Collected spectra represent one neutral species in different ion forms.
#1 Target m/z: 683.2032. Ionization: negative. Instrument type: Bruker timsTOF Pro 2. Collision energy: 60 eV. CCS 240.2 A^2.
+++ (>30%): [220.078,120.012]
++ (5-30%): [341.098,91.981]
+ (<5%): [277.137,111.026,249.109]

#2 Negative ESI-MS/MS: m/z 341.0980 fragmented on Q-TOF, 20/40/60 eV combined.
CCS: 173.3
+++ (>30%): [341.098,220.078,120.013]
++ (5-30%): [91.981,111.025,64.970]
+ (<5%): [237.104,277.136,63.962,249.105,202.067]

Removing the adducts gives 342.1052 from 683.2032 as [2M-H]-; 342.1053 from 341.0980 as [M-H]-.
{"formula": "C15H19FN2O4S", "fragments": "from the [2M-H]- precursor, 341.098 C15H18FN2O4S-; 220.078 C12H11FNO2-; 120.012 C3H6NO2S-; 91.981 CH2NO2S-", "smiles": "C(=O)(c1cc(F)ccc1O)N1CCCC(N2CCCS2(=O)=O)C1"}
